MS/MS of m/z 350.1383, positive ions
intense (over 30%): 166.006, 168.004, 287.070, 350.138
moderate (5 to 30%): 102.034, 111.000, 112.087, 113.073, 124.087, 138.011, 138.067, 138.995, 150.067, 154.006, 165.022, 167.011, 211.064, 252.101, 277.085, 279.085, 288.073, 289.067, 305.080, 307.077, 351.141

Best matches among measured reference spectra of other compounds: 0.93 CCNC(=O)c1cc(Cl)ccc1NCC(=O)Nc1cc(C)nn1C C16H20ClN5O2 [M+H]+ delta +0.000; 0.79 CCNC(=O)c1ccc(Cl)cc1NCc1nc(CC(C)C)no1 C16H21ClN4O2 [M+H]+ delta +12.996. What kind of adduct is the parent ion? [M+H]+. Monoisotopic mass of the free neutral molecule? 349.1306. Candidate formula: C16H20ClN5O2. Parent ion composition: C16H21ClN5O2+. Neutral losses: C2H7N (dimethylamine or ethylamine) to 305.080. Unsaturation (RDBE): 9. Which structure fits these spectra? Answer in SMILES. c1(Cl)ccc(C(=O)NCC)c(NCC(=O)Nc2cc(C)nn2C)c1. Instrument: Bruker timsTOF Pro 2. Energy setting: 20/40/60 eV combined. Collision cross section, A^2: 184.7.
